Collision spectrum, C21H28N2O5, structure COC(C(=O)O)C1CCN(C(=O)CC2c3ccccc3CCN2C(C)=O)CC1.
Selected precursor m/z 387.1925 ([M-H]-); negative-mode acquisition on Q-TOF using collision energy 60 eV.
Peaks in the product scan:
tall (above 30% of base peak) at m/z 143.050 [C10H7O-] 172.098 [C8H14NO3-].
medium (5-30%) at m/z 115.056 [C9H7-] 170.080 170.085 [C11H10N2-].
short (below 5%) at m/z 83.050 [C5H7O-] 109.068 111.043 130.043 [C9H6O-] 133.053 144.080 240.137.
CCS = 189.2
